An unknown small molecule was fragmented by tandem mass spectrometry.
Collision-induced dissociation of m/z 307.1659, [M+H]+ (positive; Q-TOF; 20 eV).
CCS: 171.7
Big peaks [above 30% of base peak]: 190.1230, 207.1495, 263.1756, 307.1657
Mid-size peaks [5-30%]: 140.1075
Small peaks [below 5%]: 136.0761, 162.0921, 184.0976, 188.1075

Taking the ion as [M+H]+, the neutral mass is 307.1659 - 1.0073 = 306.1586 Da.
Tolerance 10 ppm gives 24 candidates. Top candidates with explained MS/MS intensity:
C16H22N2O4 +2.2 ppm, 100%
C10H23N6O3P +5.5 ppm, 99%
C9H19FN8O3 +7.2 ppm, 100%
Fragment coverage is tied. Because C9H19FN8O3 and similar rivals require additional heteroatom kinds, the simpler C16H22N2O4 is chosen (+2.2 ppm; RDBE 7).
Can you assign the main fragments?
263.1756 C15H23N2O2+, loss of carbon dioxide (CO2)
207.1495 C12H19N2O+, loss of C4H4O3
190.1230 C12H16NO+, loss of C4H7NO3
140.1075 C8H14NO+, loss of C8H9NO3
136.0761 C8H10NO+, loss of C8H13NO3
Our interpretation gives 2-{[1-(2-methoxyphenyl)piperidin-4-yl]carbamoyl}-2-methylacetic acid (C16H22N2O4): COc1ccccc1N1CCC(NC(=O)C(C)C(=O)O)CC1
